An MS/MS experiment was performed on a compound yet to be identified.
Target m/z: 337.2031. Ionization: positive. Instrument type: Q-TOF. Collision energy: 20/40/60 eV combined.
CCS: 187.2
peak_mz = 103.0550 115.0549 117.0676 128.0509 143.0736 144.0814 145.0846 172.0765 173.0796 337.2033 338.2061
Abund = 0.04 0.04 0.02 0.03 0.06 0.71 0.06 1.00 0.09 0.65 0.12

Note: [M+H]+ assumed; M = 337.2031 - 1.0073 = 336.1958 Da.
10 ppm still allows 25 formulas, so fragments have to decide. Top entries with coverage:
C17H25FN4O2 -1.0 ppm, 89%
C20H24N4O +2.4 ppm, 86%
C18H29N2O2P -2.5 ppm, 86%
Result: C20H24N4O (+2.4 ppm, RDBE 11). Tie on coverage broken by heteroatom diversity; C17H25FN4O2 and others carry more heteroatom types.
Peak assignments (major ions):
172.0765 C11H10NO+, loss of C9H15N3
144.0814 C10H10N+, loss of C10H15N3O
143.0736 C10H9N+, loss of C10H16N3O
128.0509 C9H6N+, loss of C11H19N3O
Pieces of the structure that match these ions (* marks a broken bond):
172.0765 *Cc1cc2ccccc2n(C)c1=O
What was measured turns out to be c1ccc2cc(CN3CCC(c4cnn(C)c4)CC3)c(=O)n(C)c2c1, i.e. C20H24N4O.
